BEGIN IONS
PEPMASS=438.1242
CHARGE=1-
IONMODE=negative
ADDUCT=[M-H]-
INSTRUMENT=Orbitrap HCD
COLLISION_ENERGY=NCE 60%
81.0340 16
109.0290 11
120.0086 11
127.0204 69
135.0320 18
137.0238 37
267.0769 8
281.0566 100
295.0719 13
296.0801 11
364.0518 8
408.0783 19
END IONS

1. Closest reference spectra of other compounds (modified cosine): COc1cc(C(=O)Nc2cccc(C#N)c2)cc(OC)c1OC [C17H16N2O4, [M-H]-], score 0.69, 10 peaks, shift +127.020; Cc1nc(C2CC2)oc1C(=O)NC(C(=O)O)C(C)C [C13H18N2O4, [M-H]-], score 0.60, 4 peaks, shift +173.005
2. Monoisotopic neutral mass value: 439.1314
3. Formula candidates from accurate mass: C21H21N5O4S (+0.1 ppm), C13H22F5N5O4S (+0.5 ppm), C13H23ClFN9O3S (-0.5 ppm), C13H25N7O6S2 (+1.6 ppm); 112 CHNOPSFCl formulas within 5 ppm
4. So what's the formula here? C21H21N5O4S
5. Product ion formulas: 408.0783 C19H14N5O4S-; 364.0518 C17H10N5O3S-
6. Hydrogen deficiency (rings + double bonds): 14
7. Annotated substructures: amide; methoxy; benzene ring
8. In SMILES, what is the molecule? CCc1nnc2sc(-c3ccc(NC(=O)c4cc(OC)c(OC)c(OC)c4)cc3)nn12
